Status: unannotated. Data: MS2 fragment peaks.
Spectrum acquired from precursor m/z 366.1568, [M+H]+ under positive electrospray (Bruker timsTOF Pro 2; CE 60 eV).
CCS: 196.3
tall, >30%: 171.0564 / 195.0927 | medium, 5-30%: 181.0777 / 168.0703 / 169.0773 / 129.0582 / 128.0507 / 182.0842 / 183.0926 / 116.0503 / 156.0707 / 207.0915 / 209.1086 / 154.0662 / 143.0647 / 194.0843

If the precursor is [M+H]+, then M = 366.1568 - 1.0073 = 365.1495 Da.
Accurate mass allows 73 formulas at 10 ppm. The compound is C19H19N5O3 (+2.0 ppm, 13 rings plus double bonds).
Explained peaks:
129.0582 C9H7N+, loss of C10H13N4O3
128.0507 C9H6N+, loss of C10H14N4O3
Possible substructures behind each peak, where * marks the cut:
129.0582 *c1cccc2ncccc12
128.0507 *c1cccc2ncccc12
Structure: Cc1c(C(=O)N(C2CC2)C(C)C(=O)O)nnn1-c1cccc2ncccc12 (C19H19N5O3).
Without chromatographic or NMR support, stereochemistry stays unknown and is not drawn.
